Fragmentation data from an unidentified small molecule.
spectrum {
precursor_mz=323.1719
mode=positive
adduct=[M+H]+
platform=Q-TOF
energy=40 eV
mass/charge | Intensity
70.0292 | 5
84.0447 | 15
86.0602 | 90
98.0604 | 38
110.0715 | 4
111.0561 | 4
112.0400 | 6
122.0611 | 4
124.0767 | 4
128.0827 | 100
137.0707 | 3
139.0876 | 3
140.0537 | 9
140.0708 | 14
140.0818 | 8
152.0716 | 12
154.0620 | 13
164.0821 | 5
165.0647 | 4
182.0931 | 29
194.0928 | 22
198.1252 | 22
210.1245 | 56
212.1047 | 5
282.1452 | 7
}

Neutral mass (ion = [M+H]+): 323.1719 - 1.0073 = 322.1646 Da.
28 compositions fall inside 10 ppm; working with C15H22N4O4 (+1.6 ppm; RDBE 7).
Fragment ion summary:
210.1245 C10H16N3O2+, loss of C5H7NO2
198.1252 C9H16N3O2+, loss of C6H7NO2
194.0928 C9H12N3O2+, loss of C6H11NO2
182.0931 C8H12N3O2+, loss of C7H11NO2
128.0827 C5H10N3O+, loss of C10H13NO3
98.0604 C5H8NO+, loss of C10H15N3O3
86.0602 C4H8NO+, loss of C11H15N3O3
Candidate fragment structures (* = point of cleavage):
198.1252 *N1CCOC(c2noc(C(C)C)n2)C1
194.0928 *N1CCOC(c2noc(C(C)C)n2)C1
98.0604 *C1CN(C(C)=O)C1
In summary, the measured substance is CC(=O)N1CC(C(=O)N2CCOC(c3noc(C(C)C)n3)C2)C1, of composition C15H22N4O4.
